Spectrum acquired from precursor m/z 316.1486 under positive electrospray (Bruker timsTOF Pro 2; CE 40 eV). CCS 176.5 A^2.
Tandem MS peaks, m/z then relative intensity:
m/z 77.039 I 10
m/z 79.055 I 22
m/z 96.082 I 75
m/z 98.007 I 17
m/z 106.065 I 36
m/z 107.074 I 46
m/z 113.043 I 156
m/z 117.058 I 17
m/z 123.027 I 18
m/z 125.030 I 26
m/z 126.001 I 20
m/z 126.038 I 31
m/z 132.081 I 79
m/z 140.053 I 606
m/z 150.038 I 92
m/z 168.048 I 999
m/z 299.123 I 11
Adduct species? [M+H]+. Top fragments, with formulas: 168.048 C8H10NOS+, 150.038 C8H8NS+, 140.053 C7H10NS+, 132.081 C9H10N+, 126.038 C6H8NS+, 107.074 C7H9N+, 106.065 C7H8N+. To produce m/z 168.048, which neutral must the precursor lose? C9H12N2. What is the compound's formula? C17H21N3OS. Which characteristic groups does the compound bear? amide; primary amine; benzene ring; thiazole. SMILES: CC(C)(C)c1ncsc1C(=O)N1c2ccccc2CC1CN. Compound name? 1-[1-(4-tert-butyl-1,3-thiazole-5-carbonyl)-2,3-dihydro-1H-indol-2-yl]methanamine.
